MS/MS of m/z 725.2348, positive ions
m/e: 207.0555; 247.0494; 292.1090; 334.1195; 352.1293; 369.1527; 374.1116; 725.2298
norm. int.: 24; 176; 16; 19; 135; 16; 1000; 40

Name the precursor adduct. [2M+Na]+. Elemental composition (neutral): C16H18FN3O5. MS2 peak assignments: 247.0494 C10H9FN2NaO3+. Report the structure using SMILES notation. O=C(O)CC1COCCN1C(=O)c1cc(N2CCNC2=O)ccc1F. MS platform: Bruker timsTOF Pro 2. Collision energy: stepped 20/40/60 eV. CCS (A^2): 247.2.
